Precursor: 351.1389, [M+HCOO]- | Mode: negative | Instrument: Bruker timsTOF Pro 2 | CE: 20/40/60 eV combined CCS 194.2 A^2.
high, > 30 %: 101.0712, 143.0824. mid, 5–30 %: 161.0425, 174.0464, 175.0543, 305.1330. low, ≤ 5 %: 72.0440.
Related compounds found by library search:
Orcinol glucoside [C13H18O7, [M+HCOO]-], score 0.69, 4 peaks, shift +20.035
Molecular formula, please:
C16H22N2O2S
Can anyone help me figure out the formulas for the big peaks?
305.1330 C16H21N2O2S-, 174.0464 C6H10N2O2S-, 161.0425 C10H9S-, 143.0824 C6H11N2O2-, 101.0712 C4H9N2O-
From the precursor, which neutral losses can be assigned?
CH2O2 (formic acid from the adduct) to 305.1330
Predicted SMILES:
CC(=O)NCCNC(=O)CSC1CCCc2ccccc21
